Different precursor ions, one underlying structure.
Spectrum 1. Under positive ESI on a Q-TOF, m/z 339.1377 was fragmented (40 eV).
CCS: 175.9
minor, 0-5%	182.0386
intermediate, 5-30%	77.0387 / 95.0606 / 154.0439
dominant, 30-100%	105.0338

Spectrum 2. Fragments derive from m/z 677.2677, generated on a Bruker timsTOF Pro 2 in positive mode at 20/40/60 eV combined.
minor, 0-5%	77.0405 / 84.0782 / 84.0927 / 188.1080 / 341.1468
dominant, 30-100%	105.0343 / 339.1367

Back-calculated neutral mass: 338.1304 from 339.1377 as [M+H]+, 338.1302 from 677.2677 as [2M+H]+.
formula	C16H22N2O4S
fragments	from the [2M+H]+ precursor, 339.1367 C16H23N2O4S+; 105.0343 C7H5O+
smiles	CCS(=O)(=O)CC(=O)NC1CCN(C(=O)c2ccccc2)CC1
name	N-(1-benzoylpiperidin-4-yl)-2-(ethanesulfonyl)acetamide
